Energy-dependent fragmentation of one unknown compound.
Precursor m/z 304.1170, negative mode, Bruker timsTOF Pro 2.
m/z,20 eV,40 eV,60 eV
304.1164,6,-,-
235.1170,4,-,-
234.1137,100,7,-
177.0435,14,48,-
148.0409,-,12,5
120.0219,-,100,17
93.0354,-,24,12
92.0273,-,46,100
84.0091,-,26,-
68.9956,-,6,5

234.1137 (C13H16NO3-) is most intense at low collision energy but is overtaken by 92.0273 (C6H4O-) at high collision energy.
- What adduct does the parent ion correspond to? [M-H]-
- Main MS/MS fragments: 234.1137 C13H16NO3-; 177.0435 C9H7NO3-; 148.0409 C8H6NO2-; 120.0219 C7H4O2-; 92.0273 C6H4O-; 84.0091 C3H2NO2-
- What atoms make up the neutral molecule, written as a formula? C14H18F3NO3
- Which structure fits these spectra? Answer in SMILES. c1(OC(C)(C)C)ccc(C(=O)NCC(O)C(F)(F)F)cc1
- What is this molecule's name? 4-(tert-butoxy)-N-(3,3,3-trifluoro-2-hydroxypropyl)benzamide
